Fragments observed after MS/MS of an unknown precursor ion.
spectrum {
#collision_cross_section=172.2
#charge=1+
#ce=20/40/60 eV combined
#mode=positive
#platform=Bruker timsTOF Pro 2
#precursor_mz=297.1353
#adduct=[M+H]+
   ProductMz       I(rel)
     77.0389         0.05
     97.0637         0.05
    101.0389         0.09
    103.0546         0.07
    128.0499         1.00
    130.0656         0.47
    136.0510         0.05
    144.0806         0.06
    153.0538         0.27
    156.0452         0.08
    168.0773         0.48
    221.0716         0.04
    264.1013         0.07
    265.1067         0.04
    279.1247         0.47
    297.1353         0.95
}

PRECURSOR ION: C16H17N4O2+
FRAGMENTS: 279.1247 C16H15N4O+, 264.1013 C15H12N4O+, 168.0773 C7H10N3O2+, 156.0452 C10H6NO+, 153.0538 C6H7N3O2+, 130.0656 C9H8N+, 128.0499 C9H6N+, 77.0389 C6H5+
NEUTRAL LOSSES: H2O (water) to 279.1247
DIAGNOSTIC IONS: 77.0389 = phenyl
FORMULA: C16H16N4O2
SMILES: COc1c(NC(=O)c2nccc3ccccc23)c(C)nn1C
